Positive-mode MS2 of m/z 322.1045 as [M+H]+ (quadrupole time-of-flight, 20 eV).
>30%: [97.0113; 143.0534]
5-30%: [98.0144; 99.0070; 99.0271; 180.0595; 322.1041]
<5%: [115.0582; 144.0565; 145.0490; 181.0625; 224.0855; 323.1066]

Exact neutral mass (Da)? 321.0970. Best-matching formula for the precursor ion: C15H20N3OS2+. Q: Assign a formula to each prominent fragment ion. 180.0595 C8H10N3S+, 143.0534 C7H11OS+, 97.0113 C5H5S+. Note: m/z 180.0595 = C8H10N3S+. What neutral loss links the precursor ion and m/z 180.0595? C7H10OS. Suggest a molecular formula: C15H19N3OS2. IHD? 8. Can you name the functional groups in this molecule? amide, thioether, thiophene, pyrazole. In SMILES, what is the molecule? O=C(CC1CCSCC1)Nc1ccnn1Cc1ccsc1.
